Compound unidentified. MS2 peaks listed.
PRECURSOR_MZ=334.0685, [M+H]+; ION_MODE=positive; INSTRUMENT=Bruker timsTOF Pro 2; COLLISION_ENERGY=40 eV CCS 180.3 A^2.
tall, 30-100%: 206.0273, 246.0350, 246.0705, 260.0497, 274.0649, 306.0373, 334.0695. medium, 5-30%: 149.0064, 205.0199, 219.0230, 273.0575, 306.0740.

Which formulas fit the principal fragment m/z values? 306.0373 C13H12N3O2S2+, 274.0649 C13H12N3O2S+, 260.0497 C12H10N3O2S+. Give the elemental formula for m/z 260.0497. C12H10N3O2S+. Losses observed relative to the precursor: C2H4 (ethylene) to 306.0373. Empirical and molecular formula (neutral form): C15H15N3O2S2. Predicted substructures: lactam, thioether, benzene ring, thiazole. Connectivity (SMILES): O=C1COc2ccc(-c3csc(N4CCSCC4)n3)cc2N1.
